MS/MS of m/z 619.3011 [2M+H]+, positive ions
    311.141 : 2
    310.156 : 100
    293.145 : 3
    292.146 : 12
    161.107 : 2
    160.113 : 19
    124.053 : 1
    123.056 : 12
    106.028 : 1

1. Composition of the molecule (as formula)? C18H19N3O2
2. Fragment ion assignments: 310.156 C18H20N3O2+, 160.113 C11H14N+, 123.056 C6H7N2O+
3. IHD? 11
4. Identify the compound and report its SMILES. c1cc(C(=O)NC2CCCN(c3ccc(C)cc3)C2=O)ccn1
5. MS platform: Bruker timsTOF Pro 2
6. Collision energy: 20/40/60 eV combined
